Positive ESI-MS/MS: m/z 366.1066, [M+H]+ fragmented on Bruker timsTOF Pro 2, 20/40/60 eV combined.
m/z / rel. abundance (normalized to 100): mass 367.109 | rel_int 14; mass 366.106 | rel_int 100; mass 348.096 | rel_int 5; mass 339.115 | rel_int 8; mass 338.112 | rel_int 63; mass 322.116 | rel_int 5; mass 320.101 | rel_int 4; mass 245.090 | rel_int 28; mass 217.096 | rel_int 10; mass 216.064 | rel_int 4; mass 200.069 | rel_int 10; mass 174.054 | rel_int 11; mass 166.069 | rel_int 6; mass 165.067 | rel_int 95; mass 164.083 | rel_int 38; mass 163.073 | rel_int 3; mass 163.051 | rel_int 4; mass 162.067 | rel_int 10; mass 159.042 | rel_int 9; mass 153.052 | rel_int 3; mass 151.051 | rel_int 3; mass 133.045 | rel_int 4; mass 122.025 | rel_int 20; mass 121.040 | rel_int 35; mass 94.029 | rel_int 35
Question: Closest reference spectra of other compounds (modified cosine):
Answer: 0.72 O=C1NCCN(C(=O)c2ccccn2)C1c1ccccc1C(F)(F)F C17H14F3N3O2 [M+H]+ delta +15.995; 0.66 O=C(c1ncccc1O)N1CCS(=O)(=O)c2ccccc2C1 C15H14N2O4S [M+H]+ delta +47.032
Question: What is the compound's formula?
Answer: C17H14F3N3O3
Question: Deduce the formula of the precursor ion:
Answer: C17H15F3N3O3+
Question: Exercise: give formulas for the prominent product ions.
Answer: 348.096 C17H13F3N3O2+; 338.112 C16H15F3N3O2+; 322.116 C16H15F3N3O+; 245.090 C11H12F3N2O+; 217.096 C10H12F3N2+; 200.069 C10H9F3N+; 174.054 C8H7F3N+; 159.042 C8H6F3+
Question: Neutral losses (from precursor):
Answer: H2O (water) to 348.096, CO (carbon monoxide) to 338.112
Question: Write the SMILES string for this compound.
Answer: O=C1NCCN(C(=O)c2ncccc2O)C1c1ccc(C(F)(F)F)cc1
Question: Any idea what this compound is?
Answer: 4-(3-hydroxypyridine-2-carbonyl)-3-[4-(trifluoromethyl)phenyl]piperazin-2-one
